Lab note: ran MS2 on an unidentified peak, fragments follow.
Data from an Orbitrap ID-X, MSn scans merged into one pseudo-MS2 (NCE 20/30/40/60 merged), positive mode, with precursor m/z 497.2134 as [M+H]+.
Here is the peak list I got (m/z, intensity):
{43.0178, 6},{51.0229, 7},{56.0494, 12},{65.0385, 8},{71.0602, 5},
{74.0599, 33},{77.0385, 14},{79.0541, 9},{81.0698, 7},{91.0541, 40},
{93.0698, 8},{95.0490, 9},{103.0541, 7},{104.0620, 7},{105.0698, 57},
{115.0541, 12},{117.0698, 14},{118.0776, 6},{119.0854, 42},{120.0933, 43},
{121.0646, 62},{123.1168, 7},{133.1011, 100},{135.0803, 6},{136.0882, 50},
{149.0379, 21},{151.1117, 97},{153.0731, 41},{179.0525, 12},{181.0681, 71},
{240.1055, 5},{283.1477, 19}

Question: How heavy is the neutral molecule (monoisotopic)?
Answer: 496.2066
Question: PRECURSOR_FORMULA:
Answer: C24H37N2O5S2+
Question: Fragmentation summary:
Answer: 181.0681 C10H13OS+; 133.1011 C10H13+; 120.0933 C9H12+
Question: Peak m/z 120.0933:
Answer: C9H12+
Question: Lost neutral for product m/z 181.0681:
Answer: C14H24N2O4S
Question: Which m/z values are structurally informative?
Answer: 77.0385 = phenyl
Question: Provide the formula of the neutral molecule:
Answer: C24H36N2O5S2
Question: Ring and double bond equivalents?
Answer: 8
Question: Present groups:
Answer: alcohol; sulfonamide; benzene ring
Question: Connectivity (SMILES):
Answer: Cc1cc(C)c(C)c(S(=O)(=O)NCCN(CCO)S(=O)(=O)c2c(C)c(C)cc(C)c2C)c1C
